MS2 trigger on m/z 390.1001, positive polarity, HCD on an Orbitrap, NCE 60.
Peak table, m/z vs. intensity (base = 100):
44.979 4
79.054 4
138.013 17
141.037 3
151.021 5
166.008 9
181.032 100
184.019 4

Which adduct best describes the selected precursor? [M+H]+
Mass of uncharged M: 389.0933
Precursor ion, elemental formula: C19H20NO6S+
Peak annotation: 181.032 C9H9O2S+, 166.008 C8H6O2S+, 138.013 C7H6OS+
Formula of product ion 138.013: C7H6OS+
Assign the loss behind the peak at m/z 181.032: C10H11NO4
What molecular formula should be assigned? C19H19NO6S
Calculate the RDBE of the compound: 11
How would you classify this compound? Anilides
Structural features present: ester; amide; methoxy; thioether; benzene ring
Enter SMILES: COC(=O)c1ccc(C(=O)OC)c(NC(=O)c2ccc(SC)cc2OC)c1
